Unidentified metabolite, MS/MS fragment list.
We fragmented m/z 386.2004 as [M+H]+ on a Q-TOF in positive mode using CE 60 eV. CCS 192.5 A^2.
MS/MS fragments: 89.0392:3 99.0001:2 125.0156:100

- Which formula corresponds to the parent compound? C22H28ClN3O
- Which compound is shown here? 1-[(4-chlorophenyl)methyl]-N-[(2R,3S)-2-(pyridin-4-yl)oxan-3-yl]piperidin-4-amine
- Predicted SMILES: Clc1ccc(CN2CCC(NC3CCCOC3c3ccncc3)CC2)cc1
